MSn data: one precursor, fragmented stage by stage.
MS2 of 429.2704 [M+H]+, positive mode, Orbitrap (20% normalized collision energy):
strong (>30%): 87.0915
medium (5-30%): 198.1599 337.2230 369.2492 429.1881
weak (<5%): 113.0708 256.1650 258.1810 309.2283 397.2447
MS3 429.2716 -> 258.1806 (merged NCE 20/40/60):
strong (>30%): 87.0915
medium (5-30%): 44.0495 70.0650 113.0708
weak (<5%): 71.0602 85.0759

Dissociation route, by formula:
C20H37N4O6+ -(C8H13NO3)-> C12H24N3O3+
- Suggest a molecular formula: C20H36N4O6
- Suggested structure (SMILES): CCC(C)C(NC(=O)N1CCN(C(=O)NC(C(=O)OC)C(C)CC)CC1)C(=O)OC
